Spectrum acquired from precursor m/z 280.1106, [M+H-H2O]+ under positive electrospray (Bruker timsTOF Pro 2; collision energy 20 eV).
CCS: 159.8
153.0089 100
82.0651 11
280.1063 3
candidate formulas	C15H20ClNO3 (+2.4 ppm), C9H21ClN5O2P (+5.9 ppm), C8H14F3N7O2 (-7.5 ppm); 32 CHNOPSFCl formulas within 10 ppm
formula	C15H20ClNO3
fragments	153.0089 C8H6ClO+, 82.0651 C5H8N+
rdbe	6
smiles	CCOC1CC(O)(CNC(=O)c2cccc(C)c2Cl)C1
